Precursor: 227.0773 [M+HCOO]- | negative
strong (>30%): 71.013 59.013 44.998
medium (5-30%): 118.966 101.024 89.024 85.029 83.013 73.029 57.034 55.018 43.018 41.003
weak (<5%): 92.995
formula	C6H14O6
class	Organic oxygen compounds > Organooxygen compounds > Carbohydrates and carbohydrate conjugates
np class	Carbohydrates > Saccharides
smiles	OCC(O)C(O)C(O)C(O)CO
reported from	Theonella swinhoei, Aronia melanocarpa, Schefflera bodinieri, Escherichia coli, among others
instrument	Orbitrap ID-X
collision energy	60% (normalized)
